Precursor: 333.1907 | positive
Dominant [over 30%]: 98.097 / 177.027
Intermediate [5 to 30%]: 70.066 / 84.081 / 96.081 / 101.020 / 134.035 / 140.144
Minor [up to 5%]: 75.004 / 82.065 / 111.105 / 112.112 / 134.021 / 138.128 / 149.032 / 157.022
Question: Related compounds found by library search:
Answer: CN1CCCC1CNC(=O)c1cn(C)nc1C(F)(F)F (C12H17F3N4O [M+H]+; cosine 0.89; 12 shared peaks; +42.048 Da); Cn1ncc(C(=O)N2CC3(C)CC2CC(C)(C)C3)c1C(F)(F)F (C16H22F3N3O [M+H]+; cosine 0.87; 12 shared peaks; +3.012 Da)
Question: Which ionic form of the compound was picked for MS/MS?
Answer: [M+H]+
Question: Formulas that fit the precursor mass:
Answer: C10H21FN10O2 (+0.4 ppm), C15H23F3N4O (+3.1 ppm), C9H26ClFN8O2 (-5.1 ppm), C10H24N10OS (-6.3 ppm), C20H28O2S (+7.3 ppm); 29 CHNOPSFCl formulas within 10 ppm
Question: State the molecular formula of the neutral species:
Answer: C15H23F3N4O
Question: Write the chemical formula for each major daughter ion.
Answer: 177.027 C6H4F3N2O+; 140.144 C9H18N+; 98.097 C6H12N+
Question: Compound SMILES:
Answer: CCCCN1CCC(NC(=O)c2cn(C)nc2C(F)(F)F)CC1
Question: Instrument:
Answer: Bruker timsTOF Pro 2
Question: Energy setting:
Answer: 60 eV
Question: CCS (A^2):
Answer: 176.4
